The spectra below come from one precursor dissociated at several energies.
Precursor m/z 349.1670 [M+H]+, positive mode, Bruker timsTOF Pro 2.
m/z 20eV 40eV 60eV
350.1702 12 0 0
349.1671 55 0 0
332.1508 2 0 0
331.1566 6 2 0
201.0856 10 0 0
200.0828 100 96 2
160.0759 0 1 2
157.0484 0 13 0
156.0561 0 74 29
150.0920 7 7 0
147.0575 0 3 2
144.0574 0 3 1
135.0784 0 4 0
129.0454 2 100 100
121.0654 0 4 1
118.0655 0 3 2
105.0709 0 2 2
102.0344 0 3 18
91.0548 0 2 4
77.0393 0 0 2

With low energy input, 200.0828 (C11H10N3O+) is the prominent product ion; with high energy input, 129.0454 (C8H5N2+) is.
fragments	200.0828 C11H10N3O+, 156.0561 C9H6N3+, 129.0454 C8H5N2+, 102.0344 C7H4N+
formula	C20H20N4O2
smiles	COc1ccccc1C1CN(C(=O)c2cnc3ccccc3n2)CCN1
